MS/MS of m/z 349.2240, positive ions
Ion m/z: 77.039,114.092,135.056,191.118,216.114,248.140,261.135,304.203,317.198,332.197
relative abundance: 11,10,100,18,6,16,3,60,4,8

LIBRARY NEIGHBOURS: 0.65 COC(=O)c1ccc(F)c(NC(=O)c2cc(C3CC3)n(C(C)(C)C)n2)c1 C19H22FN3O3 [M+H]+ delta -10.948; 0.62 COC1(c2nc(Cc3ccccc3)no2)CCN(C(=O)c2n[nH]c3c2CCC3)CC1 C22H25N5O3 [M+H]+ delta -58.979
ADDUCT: [M+H]+
FORMULA: C18H28N4O3
FRAGMENTS: 332.197 C18H26N3O3+; 317.198 C17H25N4O2+; 304.203 C17H26N3O2+; 248.140 C13H18N3O2+; 216.114 C12H14N3O+; 191.118 C11H15N2O+; 135.056 C7H7N2O+; 114.092 C6H12NO+
RDBE: 7
SMILES: c1(C2CC2)cc(C(=O)N2CCCC2(COC)C(N)=O)nn1C(C)(C)C
INSTRUMENT: Bruker timsTOF Pro 2
COLLISION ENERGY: 20/40/60 eV combined
CCS: 187.4
